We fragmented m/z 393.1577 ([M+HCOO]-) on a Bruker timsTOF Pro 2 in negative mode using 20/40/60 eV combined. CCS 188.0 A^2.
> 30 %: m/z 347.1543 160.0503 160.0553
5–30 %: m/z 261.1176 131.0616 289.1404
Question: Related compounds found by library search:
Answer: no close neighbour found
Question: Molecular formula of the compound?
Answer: C20H20N4O2
Question: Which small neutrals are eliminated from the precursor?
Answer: CH2O2 (formic acid from the adduct) to 347.1543
Question: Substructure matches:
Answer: amide, benzene ring
Question: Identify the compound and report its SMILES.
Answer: c1cccc(C2(NC(=O)COc3cccc(-n4cncn4)c3)CCC2)c1
Question: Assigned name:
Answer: N-(1-phenylcyclobutyl)-2-[3-(1H-1,2,4-triazol-1-yl)phenoxy]acetamide
